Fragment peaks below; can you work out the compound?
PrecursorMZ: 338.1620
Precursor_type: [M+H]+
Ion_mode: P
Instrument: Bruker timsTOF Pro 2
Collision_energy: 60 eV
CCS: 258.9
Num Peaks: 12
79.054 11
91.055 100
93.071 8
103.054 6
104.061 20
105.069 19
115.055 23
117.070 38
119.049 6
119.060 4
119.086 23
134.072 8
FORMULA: C18H19N5O2
NAME: N-[1-(2-methoxy-5-methylphenyl)ethyl]-2-(1H-1,2,3,4-tetrazol-1-yl)benzamide
SMILES: COc1ccc(C)cc1C(C)NC(=O)c1ccccc1-n1cnnn1
